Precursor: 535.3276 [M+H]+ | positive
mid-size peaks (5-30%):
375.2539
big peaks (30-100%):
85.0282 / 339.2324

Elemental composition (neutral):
C30H46O8
Main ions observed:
375.2539 C23H35O4+, 339.2324 C23H31O2+, 85.0282 C4H5O2+
Which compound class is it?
Steroid lactones
Where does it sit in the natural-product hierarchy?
Terpenoids > Steroids
Functional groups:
lactone; alcohol; methoxy; steroid-type tetracycle
Structure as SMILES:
COC1C(O)C(C)OC(OC2CCC3(C)C(CCC4C3CCC3(C)C(C5=CC(=O)OC5)CCC43O)C2)C1O
Structure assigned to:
Neriifolin
Which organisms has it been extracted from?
Nerium oleander, Thevetia peruviana, Cerbera manghas, among others
Instrument:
Orbitrap ID-X
Energy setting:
NCE 20%
